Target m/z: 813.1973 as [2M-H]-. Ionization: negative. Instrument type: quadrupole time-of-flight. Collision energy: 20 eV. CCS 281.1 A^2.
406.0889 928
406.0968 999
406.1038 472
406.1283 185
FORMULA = C19H21NO7S
